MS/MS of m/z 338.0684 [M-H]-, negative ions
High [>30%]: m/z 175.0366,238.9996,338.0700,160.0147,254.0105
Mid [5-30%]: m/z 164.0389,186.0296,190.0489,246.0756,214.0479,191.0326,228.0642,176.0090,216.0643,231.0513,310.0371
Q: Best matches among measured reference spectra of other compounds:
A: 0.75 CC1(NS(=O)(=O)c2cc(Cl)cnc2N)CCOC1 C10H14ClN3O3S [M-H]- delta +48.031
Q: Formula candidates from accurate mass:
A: C13H16F3NO4S (+1.4 ppm), C19H17NOS2 (+1.5 ppm), C17H8F3N5 (+7.4 ppm); 86 CHNOPSFCl formulas within 10 ppm
Q: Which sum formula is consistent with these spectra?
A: C13H16F3NO4S
Q: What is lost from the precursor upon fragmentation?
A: C2H4 (ethylene) to 310.0371
Q: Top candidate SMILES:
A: COc1cc(C(F)(F)F)cc(S(=O)(=O)NC2(C)CCOC2)c1
Q: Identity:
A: 3-methoxy-N-(3-methyloxolan-3-yl)-5-(trifluoromethyl)benzene-1-sulfonamide
Q: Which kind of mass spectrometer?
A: Bruker timsTOF Pro 2
Q: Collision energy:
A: 40 eV
Q: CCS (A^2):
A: 170.7
